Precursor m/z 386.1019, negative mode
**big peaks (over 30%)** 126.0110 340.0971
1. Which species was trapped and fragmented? [M+HCOO]-
2. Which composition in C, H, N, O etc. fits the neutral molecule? C17H16ClN5O
3. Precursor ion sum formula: C18H17ClN5O3-
4. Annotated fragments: 340.0971 C17H15ClN5O-; 126.0110 C6H5ClN-
5. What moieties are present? urea; benzene ring; pyridine; pyrazole; aryl chloride
6. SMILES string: Cn1nc(-c2ccccn2)cc1CNC(=O)Nc1ccccc1Cl
7. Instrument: Orbitrap ID-X
8. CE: NCE 15
